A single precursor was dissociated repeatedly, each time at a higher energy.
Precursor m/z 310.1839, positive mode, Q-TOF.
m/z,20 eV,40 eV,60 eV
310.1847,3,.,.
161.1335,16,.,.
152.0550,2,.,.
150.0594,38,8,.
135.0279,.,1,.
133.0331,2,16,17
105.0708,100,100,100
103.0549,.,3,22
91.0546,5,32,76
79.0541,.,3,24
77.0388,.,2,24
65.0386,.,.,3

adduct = [M+H]+
formula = C17H27NO2S
smiles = CC(C)(C)CC(NCC1CCS(=O)(=O)C1)c1ccccc1
name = 3-{[(3,3-dimethyl-1-phenylbutyl)amino]methyl}-1lambda6-thiolane-1,1-dione
